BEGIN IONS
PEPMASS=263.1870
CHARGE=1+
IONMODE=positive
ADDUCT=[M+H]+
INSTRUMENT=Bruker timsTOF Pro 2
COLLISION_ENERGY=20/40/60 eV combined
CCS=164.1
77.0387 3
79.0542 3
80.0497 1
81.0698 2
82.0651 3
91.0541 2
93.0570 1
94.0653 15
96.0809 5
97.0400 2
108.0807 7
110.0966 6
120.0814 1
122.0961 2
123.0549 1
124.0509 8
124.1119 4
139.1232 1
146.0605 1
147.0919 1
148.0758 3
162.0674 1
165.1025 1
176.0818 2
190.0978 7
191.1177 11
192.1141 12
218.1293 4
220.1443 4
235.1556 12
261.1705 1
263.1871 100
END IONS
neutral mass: 262.1794
candidate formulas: C14H22N4O (+1.4 ppm), C14H30S2 (+3.2 ppm), C13H27ClN2O (-5.6 ppm), C7H19FN10 (+7.3 ppm); 7 CHNOPSFCl formulas within 10 ppm
formula: C14H22N4O
rdbe: 6
smiles: C1C2CN(C)CCC2CN1c1cc(OCC)ncn1
